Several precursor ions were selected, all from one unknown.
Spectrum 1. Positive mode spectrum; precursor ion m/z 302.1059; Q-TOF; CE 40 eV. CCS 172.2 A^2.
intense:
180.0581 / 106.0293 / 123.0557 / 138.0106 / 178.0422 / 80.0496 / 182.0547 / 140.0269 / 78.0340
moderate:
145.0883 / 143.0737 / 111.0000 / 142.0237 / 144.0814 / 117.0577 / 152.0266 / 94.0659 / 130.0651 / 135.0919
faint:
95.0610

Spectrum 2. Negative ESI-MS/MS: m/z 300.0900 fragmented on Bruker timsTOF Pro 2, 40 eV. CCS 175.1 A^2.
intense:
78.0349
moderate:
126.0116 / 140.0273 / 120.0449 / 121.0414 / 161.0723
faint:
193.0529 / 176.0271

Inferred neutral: 301.0986 from 302.1059 as [M+H]+; 301.0973 from 300.0900 as [M-H]-
Formula: C16H16ClN3O
Fragments: from the [M-H]- precursor, 140.0273 C7H7ClN-, 126.0116 C6H5ClN-, 121.0414 C6H5N2O-, 120.0449 C7H6NO-, 78.0349 C5H4N-
Smiles: O=C(NC1CCN(c2ccc(Cl)cc2)C1)c1ccncc1
Name: N-[1-(4-chlorophenyl)pyrrolidin-3-yl]pyridine-4-carboxamide
